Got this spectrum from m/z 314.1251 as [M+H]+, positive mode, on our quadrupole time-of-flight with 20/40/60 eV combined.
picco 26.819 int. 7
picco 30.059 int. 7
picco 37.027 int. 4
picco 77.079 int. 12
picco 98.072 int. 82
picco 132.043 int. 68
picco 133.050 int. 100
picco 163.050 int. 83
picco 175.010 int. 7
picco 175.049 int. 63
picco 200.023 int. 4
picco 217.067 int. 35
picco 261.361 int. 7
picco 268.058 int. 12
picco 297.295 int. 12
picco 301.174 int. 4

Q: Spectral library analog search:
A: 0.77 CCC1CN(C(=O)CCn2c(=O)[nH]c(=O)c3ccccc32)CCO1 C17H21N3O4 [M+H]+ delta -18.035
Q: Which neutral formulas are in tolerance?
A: C15H15N5O3 (+1.1 ppm), C7H16F5N5O3 (+1.6 ppm), C14H20ClN3O3 (-4.8 ppm), C8H20FN7OS2 (+7.5 ppm), C10H21FN3O5P (-7.9 ppm); 35 CHNOPSFCl formulas within 10 ppm
Q: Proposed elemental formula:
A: C15H15N5O3
Q: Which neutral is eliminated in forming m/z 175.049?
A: C6H9N3O
Q: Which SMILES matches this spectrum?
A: Cc1cc(NC(=O)CCn2c(=O)[nH]c(=O)c3ccccc32)[nH]n1
